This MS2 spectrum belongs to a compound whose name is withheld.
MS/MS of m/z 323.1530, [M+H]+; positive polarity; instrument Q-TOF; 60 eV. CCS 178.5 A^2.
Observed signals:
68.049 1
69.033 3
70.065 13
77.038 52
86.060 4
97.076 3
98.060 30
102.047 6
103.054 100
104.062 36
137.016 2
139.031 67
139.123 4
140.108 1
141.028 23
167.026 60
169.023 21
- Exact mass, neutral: 322.1448
- Best-matching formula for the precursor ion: C17H24ClN2O2+
- Label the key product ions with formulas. 167.026 C9H8ClO+; 139.031 C8H8Cl+; 104.062 C8H8+; 103.054 C8H7+; 102.047 C8H6+; 98.060 C5H8NO+; 77.038 C6H5+; 70.065 C4H8N+
- Neutral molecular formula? C17H23ClN2O2
- Equivalents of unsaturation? 7
- Which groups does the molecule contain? amide, lactam, benzene ring, aryl chloride
- Annotation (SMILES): Cc1cc(Cl)c(C(=O)NC(C)CCN2CCCC2=O)cc1C
